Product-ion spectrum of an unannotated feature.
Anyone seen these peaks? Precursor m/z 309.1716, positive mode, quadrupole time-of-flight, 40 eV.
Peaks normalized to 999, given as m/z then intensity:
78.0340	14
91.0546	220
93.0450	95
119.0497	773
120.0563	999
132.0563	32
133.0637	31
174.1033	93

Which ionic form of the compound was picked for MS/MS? [M+H]+
What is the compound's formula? C18H20N4O
In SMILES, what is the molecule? CCCC(NC(=O)c1ccccc1C)c1nnc2ccccn12
